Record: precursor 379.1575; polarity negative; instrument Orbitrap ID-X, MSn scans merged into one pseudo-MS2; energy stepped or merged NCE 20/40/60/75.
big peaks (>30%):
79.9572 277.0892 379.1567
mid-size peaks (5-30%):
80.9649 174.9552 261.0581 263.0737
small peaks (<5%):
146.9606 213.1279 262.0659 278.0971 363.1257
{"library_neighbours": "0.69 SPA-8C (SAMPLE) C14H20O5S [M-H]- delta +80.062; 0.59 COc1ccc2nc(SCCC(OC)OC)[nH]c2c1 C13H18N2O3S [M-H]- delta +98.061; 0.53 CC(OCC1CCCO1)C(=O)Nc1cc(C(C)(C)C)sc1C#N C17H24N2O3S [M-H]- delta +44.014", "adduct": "[M-H]-", "formula": "C20H28O5S", "diagnostic_ions": "79.9572 = SO3 radical anion", "rdbe": "7", "class": "Diterpenoids", "smiles": "CC(C)c1cc2c(cc1S(=O)(=O)O)C1(C)CCCC(C)(C(=O)O)C1CC2", "name": "Ecabet"}
